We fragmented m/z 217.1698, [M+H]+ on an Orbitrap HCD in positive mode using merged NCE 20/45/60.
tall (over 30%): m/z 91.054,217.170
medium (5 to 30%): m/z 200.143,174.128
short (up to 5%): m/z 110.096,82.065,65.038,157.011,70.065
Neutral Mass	216.1626
Fragments	200.143 C14H18N+; 174.128 C12H16N+; 91.054 C7H7+
Neutral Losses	H3N (ammonia) to 200.143
Diagnostic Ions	91.054 = benzyl/tropylium
Formula	C14H20N2
Name	8-benzyl-8-azabicyclo[3.2.1]octan-3-amine
Smiles	NC1CC2CCC(C1)N2Cc1ccccc1
